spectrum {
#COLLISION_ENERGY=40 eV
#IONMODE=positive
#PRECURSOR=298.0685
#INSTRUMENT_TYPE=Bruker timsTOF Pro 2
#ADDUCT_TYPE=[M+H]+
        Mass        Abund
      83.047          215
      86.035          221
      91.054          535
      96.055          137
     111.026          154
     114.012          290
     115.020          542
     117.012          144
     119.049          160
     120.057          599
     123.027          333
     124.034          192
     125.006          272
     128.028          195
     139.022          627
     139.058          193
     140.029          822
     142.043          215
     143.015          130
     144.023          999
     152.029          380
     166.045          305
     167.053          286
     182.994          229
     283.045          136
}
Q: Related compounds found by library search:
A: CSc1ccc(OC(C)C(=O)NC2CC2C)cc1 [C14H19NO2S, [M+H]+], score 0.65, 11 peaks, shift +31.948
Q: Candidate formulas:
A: C8H12FN3O8 (+1.3 ppm), C12H15N3O2S2 (+2.2 ppm), C7H15F4N3OS2 (+6.6 ppm); 52 CHNOPSFCl formulas within 10 ppm
Q: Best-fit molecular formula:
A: C12H15N3O2S2
Q: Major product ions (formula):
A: 167.053 C9H11OS+; 144.023 C4H6N3OS+; 142.043 C5H8N3S+; 139.022 C7H7OS+; 125.006 C6H5OS+; 123.027 C7H7S+; 114.012 C3H4N3S+; 91.054 C7H7+
Q: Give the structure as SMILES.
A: S(C)(=O)c1nncn1CCOc1ccc(SC)cc1
